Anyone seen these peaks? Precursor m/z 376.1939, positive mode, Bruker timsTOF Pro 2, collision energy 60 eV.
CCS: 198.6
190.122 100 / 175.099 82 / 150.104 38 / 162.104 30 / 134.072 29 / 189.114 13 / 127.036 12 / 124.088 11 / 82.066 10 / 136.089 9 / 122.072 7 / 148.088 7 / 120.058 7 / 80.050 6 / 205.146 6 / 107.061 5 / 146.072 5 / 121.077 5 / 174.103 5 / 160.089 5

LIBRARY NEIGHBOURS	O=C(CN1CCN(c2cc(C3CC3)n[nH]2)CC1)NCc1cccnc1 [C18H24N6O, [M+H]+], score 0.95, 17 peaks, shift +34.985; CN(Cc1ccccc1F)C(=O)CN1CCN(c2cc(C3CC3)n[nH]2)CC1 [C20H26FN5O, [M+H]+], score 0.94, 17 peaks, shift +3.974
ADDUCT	[M+H]+
FORMULA	C19H23F2N5O
FRAGMENTS	127.036 C7H5F2+, 82.066 C5H8N+, 80.050 C5H6N+
RDBE	10
SMILES	O=C(CN1CCN(c2cc(C3CC3)n[nH]2)CC1)NCc1cc(F)cc(F)c1
